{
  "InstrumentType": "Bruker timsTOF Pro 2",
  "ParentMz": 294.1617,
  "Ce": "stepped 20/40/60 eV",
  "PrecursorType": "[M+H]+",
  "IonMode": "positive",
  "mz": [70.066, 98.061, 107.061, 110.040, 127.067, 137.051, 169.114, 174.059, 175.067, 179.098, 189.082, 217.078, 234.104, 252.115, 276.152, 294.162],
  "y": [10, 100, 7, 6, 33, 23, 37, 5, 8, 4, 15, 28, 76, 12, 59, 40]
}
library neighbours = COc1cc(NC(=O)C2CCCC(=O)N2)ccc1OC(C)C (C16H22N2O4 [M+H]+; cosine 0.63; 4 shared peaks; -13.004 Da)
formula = C15H20FN3O2
fragments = 276.152 C15H19FN3O+; 234.104 C12H13FN3O+; 217.078 C12H10FN2O+; 189.082 C11H10FN2+; 169.114 C9H14FN2+; 137.051 C7H6FN2+; 127.067 C6H8FN2+; 98.061 C5H8NO+
smiles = c1cc(F)c(NC(=O)C2CCCC(=O)N2)c(NC(C)C)c1
